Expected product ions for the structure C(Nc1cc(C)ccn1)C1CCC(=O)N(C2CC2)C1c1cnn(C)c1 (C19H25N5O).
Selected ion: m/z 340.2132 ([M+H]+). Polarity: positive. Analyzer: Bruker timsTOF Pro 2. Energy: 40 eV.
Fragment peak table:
92.050;11
121.077;100
133.077;13
147.092;3
163.087;4
175.087;3
220.145;7
